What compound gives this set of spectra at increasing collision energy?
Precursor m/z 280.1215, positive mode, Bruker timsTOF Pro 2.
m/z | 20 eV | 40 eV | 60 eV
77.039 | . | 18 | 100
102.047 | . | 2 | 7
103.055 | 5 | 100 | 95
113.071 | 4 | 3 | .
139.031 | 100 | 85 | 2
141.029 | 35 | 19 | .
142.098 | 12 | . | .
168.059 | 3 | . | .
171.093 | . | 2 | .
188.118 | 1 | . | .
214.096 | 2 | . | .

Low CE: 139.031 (C8H8Cl+) most intense. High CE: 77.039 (C6H5+) most intense.
- Name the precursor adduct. [M+H]+
- Neutral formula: C14H18ClN3O
- What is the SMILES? CCCc1noc(CNC(C)c2ccccc2Cl)n1
